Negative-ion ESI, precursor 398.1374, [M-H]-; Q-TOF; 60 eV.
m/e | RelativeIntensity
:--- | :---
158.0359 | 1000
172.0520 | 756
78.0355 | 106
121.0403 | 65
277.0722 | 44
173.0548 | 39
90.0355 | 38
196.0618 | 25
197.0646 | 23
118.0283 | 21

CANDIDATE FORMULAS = C23H20F3NO2 (+0.2 ppm), C21H17N7O2 (+0.8 ppm), C13H26F5N3OS2 (+2.3 ppm), C10H25ClF3N7O2S (+3.9 ppm), C20H24ClF2NO3 (+8.5 ppm); 122 CHNOPSFCl formulas within 10 ppm
FORMULA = C21H17N7O2
PRECURSOR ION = C21H16N7O2-
SMILES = Cc1nnnn1-c1cccc(NC(=O)c2cccc(NC(=O)c3cccnc3)c2)c1
